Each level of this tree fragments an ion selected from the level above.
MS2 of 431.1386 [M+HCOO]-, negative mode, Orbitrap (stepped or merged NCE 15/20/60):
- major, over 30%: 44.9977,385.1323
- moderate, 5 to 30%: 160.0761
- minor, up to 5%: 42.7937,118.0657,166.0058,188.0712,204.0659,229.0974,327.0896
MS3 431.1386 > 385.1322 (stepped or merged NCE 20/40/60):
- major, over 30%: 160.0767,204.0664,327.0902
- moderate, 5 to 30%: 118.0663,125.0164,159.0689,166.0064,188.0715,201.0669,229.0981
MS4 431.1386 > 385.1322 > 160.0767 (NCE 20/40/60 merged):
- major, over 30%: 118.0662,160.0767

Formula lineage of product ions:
C22H24ClN2O5- -(CH2O2)-> C21H22ClN2O3- -(C11H12ClNO2)-> C10H10NO-
- Formula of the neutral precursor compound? C21H23ClN2O3
- Translate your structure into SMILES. O=C1CCCc2cc(C(=O)N(CCCO)Cc3cccc(Cl)c3)ccc2N1
